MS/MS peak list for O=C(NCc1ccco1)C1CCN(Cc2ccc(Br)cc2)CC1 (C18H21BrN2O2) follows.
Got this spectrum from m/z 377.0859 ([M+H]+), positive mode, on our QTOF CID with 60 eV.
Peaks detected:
peak_mz,abundance,annotation
81.0334,11,C5H5O+
82.0648,3,C5H8N+
89.0386,14,C7H5+
90.0465,33,C7H6+
168.9653,100,C7H6Br+
CCS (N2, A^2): 183.8
